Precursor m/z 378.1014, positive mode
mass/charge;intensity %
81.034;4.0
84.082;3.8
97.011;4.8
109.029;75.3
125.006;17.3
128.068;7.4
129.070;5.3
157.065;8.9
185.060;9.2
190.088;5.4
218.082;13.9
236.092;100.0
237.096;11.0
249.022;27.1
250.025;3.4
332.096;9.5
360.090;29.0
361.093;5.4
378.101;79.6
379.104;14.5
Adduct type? [M+H]+
Candidate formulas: C13H18Cl2FN7O (+1.9 ppm), C18H19NO6S (+2.2 ppm), C11H14ClF2N9O2 (+3.8 ppm); 126 CHNOPSFCl formulas within 10 ppm
MolecularFormula: C18H19NO6S
Formula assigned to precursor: C18H20NO6S+
Peak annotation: 360.090 C18H18NO5S+, 332.096 C17H18NO4S+, 249.022 C12H9O4S+, 236.092 C12H14NO4+, 218.082 C12H12NO3+, 190.088 C11H12NO2+, 125.006 C6H5OS+, 109.029 C6H5O2+
Rings/DBs: 10
What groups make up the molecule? carboxylic acid, amide, sulfone, benzene ring, piperidine, furan
Translate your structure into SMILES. O=C(O)C1CCCN(C(=O)c2occc2CS(=O)(=O)c2ccccc2)C1
Which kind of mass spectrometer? Bruker timsTOF Pro 2
Energy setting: 20/40/60 eV combined
CCS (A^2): 182.1
